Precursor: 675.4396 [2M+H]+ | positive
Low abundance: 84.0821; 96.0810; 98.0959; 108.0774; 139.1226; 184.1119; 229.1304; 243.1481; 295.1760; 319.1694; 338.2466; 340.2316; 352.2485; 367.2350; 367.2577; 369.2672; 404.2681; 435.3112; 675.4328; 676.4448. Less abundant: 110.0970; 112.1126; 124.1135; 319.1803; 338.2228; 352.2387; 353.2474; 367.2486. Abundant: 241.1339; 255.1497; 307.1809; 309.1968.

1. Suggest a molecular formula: C21H27N3O
2. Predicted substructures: amide, secondary amine, tertiary amine, benzene ring, piperidine
3. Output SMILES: C1CC2(CCN2)CCN1CC(=O)N(CC)c1cccc2ccccc12
4. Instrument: Bruker timsTOF Pro 2
5. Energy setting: 40 eV
6. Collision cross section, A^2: 269.9
